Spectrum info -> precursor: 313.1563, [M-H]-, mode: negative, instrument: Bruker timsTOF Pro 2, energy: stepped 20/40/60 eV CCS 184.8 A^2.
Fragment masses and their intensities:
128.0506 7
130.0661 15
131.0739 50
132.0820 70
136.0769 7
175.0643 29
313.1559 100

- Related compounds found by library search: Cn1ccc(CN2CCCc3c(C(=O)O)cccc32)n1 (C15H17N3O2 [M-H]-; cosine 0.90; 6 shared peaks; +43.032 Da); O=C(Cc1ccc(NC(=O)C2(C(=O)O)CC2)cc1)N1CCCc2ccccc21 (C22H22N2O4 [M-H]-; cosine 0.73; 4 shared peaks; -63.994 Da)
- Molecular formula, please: C18H22N2O3
- Assign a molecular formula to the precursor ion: C18H21N2O3-
- Formula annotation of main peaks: 175.0643 C10H9NO2-; 136.0769 C8H10NO-; 132.0820 C9H10N-; 131.0739 C9H9N-; 130.0661 C9H8N-; 128.0506 C9H6N-
- Proposed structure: CCCc1nc(C)c(CN2CCCc3c(C(=O)O)cccc32)o1
- Library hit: 1-[(4-methyl-2-propyl-1,3-oxazol-5-yl)methyl]-1,2,3,4-tetrahydroquinoline-5-carboxylic acid
